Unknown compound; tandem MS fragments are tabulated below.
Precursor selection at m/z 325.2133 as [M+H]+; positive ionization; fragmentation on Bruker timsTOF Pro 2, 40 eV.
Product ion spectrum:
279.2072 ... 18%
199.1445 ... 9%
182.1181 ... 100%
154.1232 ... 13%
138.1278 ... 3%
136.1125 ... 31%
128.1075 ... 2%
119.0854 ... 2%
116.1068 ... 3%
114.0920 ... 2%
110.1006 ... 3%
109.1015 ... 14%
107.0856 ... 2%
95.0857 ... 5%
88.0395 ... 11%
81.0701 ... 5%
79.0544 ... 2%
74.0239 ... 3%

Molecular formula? C17H28N2O4. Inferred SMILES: CC1CN(C(=O)CN2C(C(=O)O)CC3CCCCC32)CC(C)O1.
